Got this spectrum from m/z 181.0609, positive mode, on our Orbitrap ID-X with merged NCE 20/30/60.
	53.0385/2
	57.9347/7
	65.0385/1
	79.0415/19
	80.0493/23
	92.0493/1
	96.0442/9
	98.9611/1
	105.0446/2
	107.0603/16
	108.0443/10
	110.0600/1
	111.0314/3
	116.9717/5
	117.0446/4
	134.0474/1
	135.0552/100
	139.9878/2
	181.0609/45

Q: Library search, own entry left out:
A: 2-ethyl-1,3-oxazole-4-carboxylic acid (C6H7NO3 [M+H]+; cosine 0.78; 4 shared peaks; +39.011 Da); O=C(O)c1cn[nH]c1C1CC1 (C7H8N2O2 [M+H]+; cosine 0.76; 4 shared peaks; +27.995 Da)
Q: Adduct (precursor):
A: [M+H]+
Q: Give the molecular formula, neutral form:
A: C8H8N2O3
Q: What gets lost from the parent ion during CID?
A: CH2O2 (formic acid (or H2O + CO)) to 135.0552
Q: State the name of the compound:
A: Nicotinuric acid
Q: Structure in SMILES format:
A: c1ccc(C(=O)NCC(=O)O)cn1
